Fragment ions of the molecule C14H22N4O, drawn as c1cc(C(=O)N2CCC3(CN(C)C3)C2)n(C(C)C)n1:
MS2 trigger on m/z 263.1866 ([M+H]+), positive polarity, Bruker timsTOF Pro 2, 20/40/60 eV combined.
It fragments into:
strong, > 30 %: [95.024 / 263.187]
medium, 5–30 %: [96.081 / 110.097 / 137.071 / 178.098 / 221.140]
weak, ≤ 5 %: [84.081 / 220.145]
